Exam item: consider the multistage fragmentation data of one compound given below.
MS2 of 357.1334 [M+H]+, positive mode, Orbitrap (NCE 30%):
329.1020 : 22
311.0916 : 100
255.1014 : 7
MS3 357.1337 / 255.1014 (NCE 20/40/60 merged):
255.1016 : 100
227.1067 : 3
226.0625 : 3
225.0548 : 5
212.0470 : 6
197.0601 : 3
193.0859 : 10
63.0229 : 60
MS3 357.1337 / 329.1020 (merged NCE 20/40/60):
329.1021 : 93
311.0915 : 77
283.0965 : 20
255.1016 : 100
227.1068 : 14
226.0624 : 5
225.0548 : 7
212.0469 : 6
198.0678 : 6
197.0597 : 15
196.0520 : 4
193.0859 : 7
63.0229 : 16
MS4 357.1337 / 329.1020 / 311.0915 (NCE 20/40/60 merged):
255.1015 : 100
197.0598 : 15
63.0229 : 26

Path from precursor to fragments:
C20H21O6+, minus C4H6O3 gives C16H15O3+
C20H21O6+, minus C2H4 gives C18H17O6+, minus H2O gives C18H15O5+
Formula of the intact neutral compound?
C20H20O6
Inferred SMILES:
CCCc1cc2c(=O)c(-c3ccc(C(=O)OCC)o3)coc2cc1OC
